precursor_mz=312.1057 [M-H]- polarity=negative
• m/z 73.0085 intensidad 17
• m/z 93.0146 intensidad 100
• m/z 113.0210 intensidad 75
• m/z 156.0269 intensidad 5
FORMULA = C15H17F2NO4
FRAGMENTS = 156.0269 C7H4F2NO-, 113.0210 C6H3F2-, 93.0146 C6H2F-, 73.0085 C6H-
RDBE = 7
SMILES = C(CNC(=O)c1cc(F)cc(F)c1)(C(=O)O)C1CCOCC1
INSTRUMENT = Bruker timsTOF Pro 2
COLLISION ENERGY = 60 eV
CCS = 172.2
